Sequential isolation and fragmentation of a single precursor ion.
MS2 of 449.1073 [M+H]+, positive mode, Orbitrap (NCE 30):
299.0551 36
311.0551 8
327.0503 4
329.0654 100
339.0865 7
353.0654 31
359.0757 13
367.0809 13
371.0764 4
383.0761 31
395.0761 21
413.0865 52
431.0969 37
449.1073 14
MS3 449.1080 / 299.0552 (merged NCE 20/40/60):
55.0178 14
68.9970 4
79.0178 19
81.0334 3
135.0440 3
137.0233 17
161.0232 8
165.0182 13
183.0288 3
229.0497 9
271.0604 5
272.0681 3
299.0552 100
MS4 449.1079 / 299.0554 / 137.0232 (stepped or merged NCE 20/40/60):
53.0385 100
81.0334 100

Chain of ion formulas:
C21H21O11+, minus C5H10O5 gives C16H11O6+
Formula: C21H20O11
Smiles: O=c1cc(-c2ccc(O)c(O)c2)oc2c(C3OC(CO)C(O)C(O)C3O)c(O)cc(O)c12
Name: Orientin
Reported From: Passiflora incarnata, Vitex polygama and 91 more
